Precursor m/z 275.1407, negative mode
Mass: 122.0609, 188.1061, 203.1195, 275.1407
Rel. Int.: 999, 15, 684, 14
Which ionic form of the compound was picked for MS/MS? [M-H]-. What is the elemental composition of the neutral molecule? C15H20N2O3. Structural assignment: C(=O)(Nc1cc(C)ccc1O)C1(C2(O)CNC2)CCC1. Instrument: Bruker timsTOF Pro 2. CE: 20 eV. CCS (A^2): 166.2.
